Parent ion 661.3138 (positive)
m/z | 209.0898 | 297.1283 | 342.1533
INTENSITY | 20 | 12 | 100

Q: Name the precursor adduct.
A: [2M+Na]+
Q: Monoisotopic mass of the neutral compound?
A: 319.1620
Q: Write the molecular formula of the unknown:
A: C13H20F3N5O
Q: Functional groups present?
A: tertiary amine, urea, pyrazole, trifluoromethyl
Q: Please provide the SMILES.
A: Cn1cc(CNC(=O)N2CCCN(CC(F)(F)F)CC2)cn1
Q: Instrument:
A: Bruker timsTOF Pro 2
Q: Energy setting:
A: 60 eV
Q: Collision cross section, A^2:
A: 229.0
